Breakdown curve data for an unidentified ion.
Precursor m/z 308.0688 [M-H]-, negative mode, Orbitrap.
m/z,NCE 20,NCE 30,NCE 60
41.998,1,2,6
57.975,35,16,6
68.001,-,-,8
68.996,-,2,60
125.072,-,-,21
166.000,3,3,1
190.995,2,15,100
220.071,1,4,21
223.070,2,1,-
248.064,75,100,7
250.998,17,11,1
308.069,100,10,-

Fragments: 250.998 C7H4F3N3O2S-, 248.064 C9H9F3N3O2-, 220.071 C8H9F3N3O-, 68.996 CF3-, 57.975 CNS-
Formula: C11H14F3N3O2S
Smiles: CC(C)(C)C(=O)NC1(C(F)(F)F)N=C2SCCN2C1=O
